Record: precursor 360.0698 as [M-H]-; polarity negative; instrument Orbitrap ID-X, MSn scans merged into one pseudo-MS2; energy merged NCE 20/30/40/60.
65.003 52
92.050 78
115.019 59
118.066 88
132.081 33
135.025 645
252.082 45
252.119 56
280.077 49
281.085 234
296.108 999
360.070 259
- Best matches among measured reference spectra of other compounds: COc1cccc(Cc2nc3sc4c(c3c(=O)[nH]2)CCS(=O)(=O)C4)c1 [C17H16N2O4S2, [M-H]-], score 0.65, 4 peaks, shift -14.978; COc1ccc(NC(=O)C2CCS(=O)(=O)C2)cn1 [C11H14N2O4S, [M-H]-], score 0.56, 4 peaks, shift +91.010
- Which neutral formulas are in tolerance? C10H17F6NO4S (-3.2 ppm), C14H18ClFN3O3P (+3.4 ppm), C18H16FNO4S (-3.7 ppm); 54 CHNOPSFCl formulas within 5 ppm
- State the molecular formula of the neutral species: C18H16FNO4S
- What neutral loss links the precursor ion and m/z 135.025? C10H11NO3S
- Rings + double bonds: 11
- Tentative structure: CC1(C)OC(c2ccc(S(N)(=O)=O)cc2)=C(c2cccc(F)c2)C1=O
- What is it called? Polmacoxib
